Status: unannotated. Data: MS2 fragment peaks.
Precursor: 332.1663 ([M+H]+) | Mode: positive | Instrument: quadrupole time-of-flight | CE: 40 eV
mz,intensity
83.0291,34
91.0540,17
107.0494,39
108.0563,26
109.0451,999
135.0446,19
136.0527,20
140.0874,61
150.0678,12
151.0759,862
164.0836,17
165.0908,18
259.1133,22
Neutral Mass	331.1584
Precursor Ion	C19H23FNO3+
Fragments	151.0759 C9H11O2+, 140.0874 C8H11FN+, 109.0451 C7H6F+, 107.0494 C7H7O+
Diagnostic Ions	109.0451 = fluorobenzyl; 107.0494 = hydroxybenzyl
Formula	C19H22FNO3
Rdbe	9
Groups	amide, methoxy, benzene ring, aryl fluoride
Name	3-(3,4-dimethoxyphenyl)-N-[(2-fluorophenyl)methyl]-N-methylpropanamide
Smiles	COc1ccc(CCC(=O)N(C)Cc2ccccc2F)cc1OC
